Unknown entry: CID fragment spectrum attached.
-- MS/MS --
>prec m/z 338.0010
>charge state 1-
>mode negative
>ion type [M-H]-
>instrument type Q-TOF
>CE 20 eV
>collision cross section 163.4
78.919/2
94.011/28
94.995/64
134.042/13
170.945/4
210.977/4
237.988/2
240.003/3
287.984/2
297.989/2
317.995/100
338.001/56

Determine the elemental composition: C12H13BrF3NO2. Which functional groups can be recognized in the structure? amide; alcohol; benzene ring; aryl fluoride; aryl bromide. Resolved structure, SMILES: Brc1ccc(F)c(CC(CO)CNC(=O)C(F)F)c1.
